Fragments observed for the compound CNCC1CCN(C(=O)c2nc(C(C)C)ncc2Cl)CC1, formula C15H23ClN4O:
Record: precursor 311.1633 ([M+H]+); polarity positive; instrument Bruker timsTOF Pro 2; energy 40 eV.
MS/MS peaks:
#m/e	RelativeIntensity	Annotation
280.1216	14	C14H19ClN3O+
212.0596	6	C9H11ClN3O+
183.0329	6	C8H8ClN2O+
157.0532	3	C7H10ClN2+
155.0377	100	C7H8ClN2+
112.9906	52	C4H2ClN2+
98.0969	25	C6H12N+
96.0817	2	C6H10N+
85.9795	5
81.0702	3	C6H9+
